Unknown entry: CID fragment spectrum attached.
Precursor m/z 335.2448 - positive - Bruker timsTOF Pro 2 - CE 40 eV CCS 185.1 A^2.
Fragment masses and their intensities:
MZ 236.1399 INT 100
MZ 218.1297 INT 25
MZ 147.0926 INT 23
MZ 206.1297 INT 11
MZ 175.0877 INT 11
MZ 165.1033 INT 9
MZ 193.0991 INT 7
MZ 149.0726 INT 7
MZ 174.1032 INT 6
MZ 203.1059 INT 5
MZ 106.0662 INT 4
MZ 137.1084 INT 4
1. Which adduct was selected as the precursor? [M+H]+
2. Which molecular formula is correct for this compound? C18H30N4O2
3. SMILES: CC1CCCCN1CCNC(=O)c1cn(C)nc1C1CCOCC1
